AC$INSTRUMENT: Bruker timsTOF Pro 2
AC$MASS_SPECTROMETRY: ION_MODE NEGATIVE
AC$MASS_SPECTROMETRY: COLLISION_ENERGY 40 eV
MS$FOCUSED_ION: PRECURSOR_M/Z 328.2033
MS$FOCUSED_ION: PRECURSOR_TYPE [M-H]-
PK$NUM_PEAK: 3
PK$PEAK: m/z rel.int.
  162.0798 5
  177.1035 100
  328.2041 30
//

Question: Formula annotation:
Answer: C19H27N3O2
Question: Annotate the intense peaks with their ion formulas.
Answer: 177.1035 C10H13N2O-, 162.0798 C9H10N2O-
Question: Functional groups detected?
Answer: amide, secondary amine, benzene ring, pyrrolidine
Question: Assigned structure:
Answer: N(C)(C)C(=O)c1ccc(NC(=O)C2CC3CCCCC3N2)cc1C
